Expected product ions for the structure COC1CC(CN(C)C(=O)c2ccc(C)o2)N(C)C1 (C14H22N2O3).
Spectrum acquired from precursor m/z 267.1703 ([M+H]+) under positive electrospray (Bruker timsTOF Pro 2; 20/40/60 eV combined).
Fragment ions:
s (above 30% of base peak): 267.1713 / 128.1078. m (5-30%): 235.1449 / 109.0293 / 96.0815 / 94.0661 / 82.0659 / 81.0582.
CCS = 159.0
